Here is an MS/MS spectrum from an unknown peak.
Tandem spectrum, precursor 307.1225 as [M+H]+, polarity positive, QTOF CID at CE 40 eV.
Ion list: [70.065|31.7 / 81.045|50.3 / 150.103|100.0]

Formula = C14H18N4O2S
Smiles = CCOC(=O)c1csc(C2CCCN2Cc2cc[nH]n2)n1
